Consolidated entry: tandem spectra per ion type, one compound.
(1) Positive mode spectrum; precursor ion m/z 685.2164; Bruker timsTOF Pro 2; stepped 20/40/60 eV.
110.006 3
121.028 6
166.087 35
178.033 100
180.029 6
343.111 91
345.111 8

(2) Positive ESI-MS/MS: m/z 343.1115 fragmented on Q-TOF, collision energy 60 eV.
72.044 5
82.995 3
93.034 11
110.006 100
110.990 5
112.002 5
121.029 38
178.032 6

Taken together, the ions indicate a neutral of 342.1046 from 685.2164 as [2M+H]+; 342.1042 from 343.1115 as [M+H]+.
Question: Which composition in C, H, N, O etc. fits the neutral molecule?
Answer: C18H18N2O3S
Question: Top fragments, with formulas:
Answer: from the [2M+H]+ precursor, 343.111 C18H19N2O3S+, 178.033 C9H8NOS+, 166.087 C9H12NO2+, 121.028 C7H5O2+
Question: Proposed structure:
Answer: Cc1oc(-c2ccsc2)nc1COc1ccc(C(=O)N(C)C)cc1
Question: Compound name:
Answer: N,N-dimethyl-4-{[5-methyl-2-(thiophen-3-yl)-1,3-oxazol-4-yl]methoxy}benzamide
